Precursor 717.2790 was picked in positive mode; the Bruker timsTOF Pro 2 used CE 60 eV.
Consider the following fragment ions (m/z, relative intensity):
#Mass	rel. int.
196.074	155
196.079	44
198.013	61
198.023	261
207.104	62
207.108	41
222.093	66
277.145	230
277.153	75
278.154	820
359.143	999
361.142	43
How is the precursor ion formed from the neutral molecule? [2M+H]+
Mass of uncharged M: 358.1351
Elemental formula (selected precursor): C38H45N4O6S2+
Top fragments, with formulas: 359.143 C19H23N2O3S+, 278.154 C19H20NO+, 198.023 C8H8NO3S+
Write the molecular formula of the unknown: C19H22N2O3S
Functional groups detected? amide, sulfonamide, benzene ring
SMILES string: Cc1ccc(S(N)(=O)=O)c(C(=O)N2CC(C(C)C)c3ccccc32)c1
